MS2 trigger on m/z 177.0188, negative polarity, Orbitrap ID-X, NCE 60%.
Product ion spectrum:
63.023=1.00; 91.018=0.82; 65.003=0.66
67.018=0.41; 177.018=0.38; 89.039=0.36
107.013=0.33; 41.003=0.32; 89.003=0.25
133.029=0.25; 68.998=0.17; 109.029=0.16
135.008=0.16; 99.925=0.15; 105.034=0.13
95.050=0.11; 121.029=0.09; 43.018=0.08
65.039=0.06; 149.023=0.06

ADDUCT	[M-H]-
FORMULA	C9H6O4
SMILES	O=c1ccoc2cc(O)cc(O)c12
NAME	5,7-Dihydroxychromone
REPORTED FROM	Maclura tricuspidata, Garcinia kola, Garcinia conrauana and others
